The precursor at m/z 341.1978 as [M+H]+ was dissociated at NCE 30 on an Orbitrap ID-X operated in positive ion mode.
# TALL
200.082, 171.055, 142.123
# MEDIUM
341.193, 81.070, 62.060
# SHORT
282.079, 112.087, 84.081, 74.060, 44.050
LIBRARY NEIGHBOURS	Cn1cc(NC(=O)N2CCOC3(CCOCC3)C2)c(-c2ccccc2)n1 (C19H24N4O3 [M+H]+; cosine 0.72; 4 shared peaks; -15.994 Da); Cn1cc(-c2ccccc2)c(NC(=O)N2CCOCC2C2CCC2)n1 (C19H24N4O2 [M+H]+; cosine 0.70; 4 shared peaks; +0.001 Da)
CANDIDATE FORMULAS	C19H24N4O2 (+1.8 ppm), C15H29FO7 (+2.3 ppm), C15H32O6S (-4.2 ppm); 19 CHNOPSFCl formulas within 5 ppm
FORMULA	C19H24N4O2
FRAGMENTS	200.082 C11H10N3O+; 171.055 C10H7N2O+; 142.123 C8H16NO+; 81.070 C6H9+
SMILES	c1(-c2nn(C)cc2NC(=O)N2CCOC3(CCCC3)C2)ccccc1
